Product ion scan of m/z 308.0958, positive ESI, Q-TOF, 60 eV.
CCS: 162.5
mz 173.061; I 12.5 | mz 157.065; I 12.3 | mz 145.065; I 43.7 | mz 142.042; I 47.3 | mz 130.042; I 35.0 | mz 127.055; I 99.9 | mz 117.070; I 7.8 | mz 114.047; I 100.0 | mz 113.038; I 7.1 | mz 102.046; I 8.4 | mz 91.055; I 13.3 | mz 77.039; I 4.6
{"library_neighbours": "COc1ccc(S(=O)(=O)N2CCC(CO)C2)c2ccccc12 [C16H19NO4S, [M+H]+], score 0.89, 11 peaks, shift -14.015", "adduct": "[M+H]+", "formula": "C15H17NO4S", "groups": "methoxy; sulfonamide; benzene ring; morpholine", "smiles": "COc1ccc(S(=O)(=O)N2CCOCC2)c2ccccc12"}
